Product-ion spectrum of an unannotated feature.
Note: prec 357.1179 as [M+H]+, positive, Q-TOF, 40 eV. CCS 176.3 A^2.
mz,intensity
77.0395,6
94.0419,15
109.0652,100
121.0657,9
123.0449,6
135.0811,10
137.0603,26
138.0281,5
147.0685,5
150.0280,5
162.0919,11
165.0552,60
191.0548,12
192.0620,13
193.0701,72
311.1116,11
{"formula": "C15H15F3N4O3", "name": "2-(3-methoxyphenyl)-2-[3-(trifluoromethyl)-5H,6H,7H,8H-[1,2,4]triazolo[4,3-a]pyrazin-7-yl]acetic acid", "smiles": "COc1cccc(C(C(=O)O)N2CCn3c(nnc3C(F)(F)F)C2)c1"}
